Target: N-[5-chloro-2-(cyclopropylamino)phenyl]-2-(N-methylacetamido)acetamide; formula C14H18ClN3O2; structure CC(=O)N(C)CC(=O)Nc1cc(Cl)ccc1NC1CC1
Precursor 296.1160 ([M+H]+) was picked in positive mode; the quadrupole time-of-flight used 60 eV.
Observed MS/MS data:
large (above 30% of base peak)	135.9952 [C7H3ClN+], 141.0217 [C6H6ClN2+], 142.0300, 153.0224 [C7H6ClN2+], 155.0610 [C10H7N2+], 165.0224 [C8H6ClN2+], 166.0295, 168.0687 [C11H8N2+], 169.0764 [C11H9N2+], 177.0228 [C9H6ClN2+], 190.0294, 203.0377 [C11H8ClN2+]
CCS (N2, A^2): 165.6
